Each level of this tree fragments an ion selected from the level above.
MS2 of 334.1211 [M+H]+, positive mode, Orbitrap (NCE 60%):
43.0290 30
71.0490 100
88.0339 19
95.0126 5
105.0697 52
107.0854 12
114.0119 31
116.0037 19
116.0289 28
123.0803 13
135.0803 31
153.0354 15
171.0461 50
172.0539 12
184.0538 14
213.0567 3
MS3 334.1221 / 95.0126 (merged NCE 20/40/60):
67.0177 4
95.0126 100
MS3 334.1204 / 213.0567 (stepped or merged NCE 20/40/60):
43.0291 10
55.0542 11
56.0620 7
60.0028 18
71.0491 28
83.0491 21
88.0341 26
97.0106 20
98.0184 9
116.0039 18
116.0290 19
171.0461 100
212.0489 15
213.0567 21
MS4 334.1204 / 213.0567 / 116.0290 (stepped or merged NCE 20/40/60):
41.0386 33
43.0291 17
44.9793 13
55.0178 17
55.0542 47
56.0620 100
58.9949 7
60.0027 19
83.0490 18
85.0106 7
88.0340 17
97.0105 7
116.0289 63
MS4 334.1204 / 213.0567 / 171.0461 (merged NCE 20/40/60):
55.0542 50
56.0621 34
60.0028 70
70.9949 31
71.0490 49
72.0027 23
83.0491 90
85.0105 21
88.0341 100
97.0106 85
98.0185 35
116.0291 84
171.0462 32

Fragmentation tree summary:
C16H20N3O3S+, minus C8H9O gives C8H11N3O2S+, minus C2H2O gives C6H9N3OS+
FORMULA	C16H19N3O3S
SMILES	Cc1cccc(C)c1OCC(=O)Nc1nnc(C2CCCO2)s1
